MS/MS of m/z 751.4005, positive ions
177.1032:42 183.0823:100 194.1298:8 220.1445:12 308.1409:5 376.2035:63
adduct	[2M+H]+
neutral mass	375.1958
formula	C20H26FN3O3
fragments	376.2035 C20H27FN3O3+; 308.1409 C15H19FN3O3+; 220.1445 C12H18N3O+
smiles	COc1cc(F)c(C(C)NC(=O)c2cnn(C3CCCC3)c2C)cc1OC
instrument	Bruker timsTOF Pro 2
collision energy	40 eV
ccs	275.4
